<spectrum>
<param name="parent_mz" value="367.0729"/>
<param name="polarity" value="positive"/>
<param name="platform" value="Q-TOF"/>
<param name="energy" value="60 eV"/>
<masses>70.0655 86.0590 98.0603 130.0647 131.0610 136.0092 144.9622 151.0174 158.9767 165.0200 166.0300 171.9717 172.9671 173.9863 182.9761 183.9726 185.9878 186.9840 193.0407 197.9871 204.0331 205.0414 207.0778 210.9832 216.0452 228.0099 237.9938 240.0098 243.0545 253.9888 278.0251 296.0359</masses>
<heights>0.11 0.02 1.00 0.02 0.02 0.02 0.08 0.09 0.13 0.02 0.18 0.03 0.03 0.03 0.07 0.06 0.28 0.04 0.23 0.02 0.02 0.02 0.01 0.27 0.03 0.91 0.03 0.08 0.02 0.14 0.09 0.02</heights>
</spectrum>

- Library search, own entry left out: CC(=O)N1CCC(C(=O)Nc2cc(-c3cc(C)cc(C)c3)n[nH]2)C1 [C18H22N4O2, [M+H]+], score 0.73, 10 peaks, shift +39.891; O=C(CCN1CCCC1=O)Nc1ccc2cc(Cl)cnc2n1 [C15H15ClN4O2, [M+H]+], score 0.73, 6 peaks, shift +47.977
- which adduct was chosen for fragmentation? [M+H]+
- Formula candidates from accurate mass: C16H16Cl2N4O2 (+1.6 ppm), C10H21F2N2O4PS2 (+2.1 ppm), C21H13F2O2P (+9.6 ppm); 165 CHNOPSFCl formulas within 10 ppm
- What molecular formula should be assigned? C16H16Cl2N4O2
- Report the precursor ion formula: C16H17Cl2N4O2+
- Identify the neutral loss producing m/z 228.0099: C7H9NO2
- Anyone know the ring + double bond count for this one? 10
- What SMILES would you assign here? c1c(Cl)cc(Cl)cc1-c1cc(NC(=O)C2CCN(C(C)=O)C2)n[nH]1
